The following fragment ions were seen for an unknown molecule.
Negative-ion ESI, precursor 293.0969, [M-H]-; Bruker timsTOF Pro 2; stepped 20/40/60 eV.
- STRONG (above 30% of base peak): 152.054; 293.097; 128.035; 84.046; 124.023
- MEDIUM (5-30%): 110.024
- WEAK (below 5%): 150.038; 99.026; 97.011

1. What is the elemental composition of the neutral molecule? C14H18N2O3S
2. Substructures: carboxylic acid; amide; thiazole
3. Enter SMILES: C1CCc2nc(CCNC(=O)C3CC3C(=O)O)sc2C1
4. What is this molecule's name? 2-{[2-(4,5,6,7-tetrahydro-1,3-benzothiazol-2-yl)ethyl]carbamoyl}cyclopropane-1-carboxylic acid
